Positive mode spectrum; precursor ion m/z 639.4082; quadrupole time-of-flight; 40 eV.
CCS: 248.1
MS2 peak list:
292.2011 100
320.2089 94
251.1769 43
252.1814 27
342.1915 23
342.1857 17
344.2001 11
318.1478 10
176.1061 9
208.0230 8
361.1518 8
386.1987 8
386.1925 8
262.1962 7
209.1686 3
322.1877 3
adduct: [2M+H]+
formula: C16H25N5O2
smiles: CC1CCCN(C(=O)C2CCN(C(=O)Cn3ccnn3)CC2)C1
